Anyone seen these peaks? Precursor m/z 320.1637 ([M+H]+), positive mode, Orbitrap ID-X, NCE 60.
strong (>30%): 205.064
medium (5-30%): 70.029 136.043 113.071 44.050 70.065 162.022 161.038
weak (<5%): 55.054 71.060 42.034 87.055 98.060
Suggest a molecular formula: C13H25N3O4S. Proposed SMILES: CC1(C)COCCN1CCNC(=O)N1CCS(=O)(=O)CC1.
